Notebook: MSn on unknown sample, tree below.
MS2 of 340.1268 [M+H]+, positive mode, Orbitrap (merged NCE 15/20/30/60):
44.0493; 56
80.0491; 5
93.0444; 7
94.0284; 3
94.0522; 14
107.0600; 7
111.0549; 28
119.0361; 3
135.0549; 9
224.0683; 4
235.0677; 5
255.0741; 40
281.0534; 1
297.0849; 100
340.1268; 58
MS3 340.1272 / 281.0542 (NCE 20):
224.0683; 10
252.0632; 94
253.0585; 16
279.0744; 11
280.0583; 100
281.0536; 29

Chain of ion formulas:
C16H17F3N3O2+, minus C3H9N gives C13H8F3N2O2+
Molecular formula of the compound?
C16H16F3N3O2
Write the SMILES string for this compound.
CC(N)CC(=O)Nc1ccc(Oc2ccc(C(F)(F)F)cc2)nc1
